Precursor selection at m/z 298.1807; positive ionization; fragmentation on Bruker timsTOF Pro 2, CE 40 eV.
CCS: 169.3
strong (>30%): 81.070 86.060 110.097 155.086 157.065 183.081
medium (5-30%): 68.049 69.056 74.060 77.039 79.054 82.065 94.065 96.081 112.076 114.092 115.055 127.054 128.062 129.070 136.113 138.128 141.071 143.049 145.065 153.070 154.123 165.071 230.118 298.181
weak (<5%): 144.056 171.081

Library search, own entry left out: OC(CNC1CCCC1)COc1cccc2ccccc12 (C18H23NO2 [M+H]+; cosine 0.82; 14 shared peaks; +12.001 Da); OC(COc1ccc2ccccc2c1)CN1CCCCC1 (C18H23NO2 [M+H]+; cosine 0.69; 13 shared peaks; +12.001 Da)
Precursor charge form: [M+H]+
Uncharged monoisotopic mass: 297.1729
Formulas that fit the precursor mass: C13H29Cl2N3 (-1.4 ppm), C19H23NO2 (+1.8 ppm), C14H24ClN5 (+4.7 ppm); 19 CHNOPSFCl formulas within 10 ppm
Proposed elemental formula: C19H23NO2
Which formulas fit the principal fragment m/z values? 155.086 C12H11+, 110.097 C7H12N+, 86.060 C4H8NO+
Unsaturation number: 9
Anyone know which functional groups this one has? alcohol, tertiary amine, benzene ring, piperidine
Deduced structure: OC(COc1cccc2ccccc12)CN1CCC2CC2C1
Any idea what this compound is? 1-{3-azabicyclo[4.1.0]heptan-3-yl}-3-(naphthalen-1-yloxy)propan-2-ol
